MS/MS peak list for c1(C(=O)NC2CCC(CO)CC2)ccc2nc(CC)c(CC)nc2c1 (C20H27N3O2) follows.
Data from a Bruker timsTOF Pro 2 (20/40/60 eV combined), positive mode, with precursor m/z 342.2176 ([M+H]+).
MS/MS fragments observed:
abundant, above 30% of base peak	342.219
less abundant, 5-30%	187.124; 213.103; 214.100; 215.108; 230.130
low abundance, below 5%	171.093; 172.100; 185.108; 186.116; 187.076; 200.084; 201.091
Collision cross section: 197.1
